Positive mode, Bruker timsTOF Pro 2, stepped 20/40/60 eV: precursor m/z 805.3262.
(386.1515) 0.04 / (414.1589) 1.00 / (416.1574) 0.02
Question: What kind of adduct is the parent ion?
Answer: [2M+Na]+
Question: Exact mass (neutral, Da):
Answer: 391.1678
Question: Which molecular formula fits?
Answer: C18H25N5O3S
Question: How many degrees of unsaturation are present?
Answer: 9
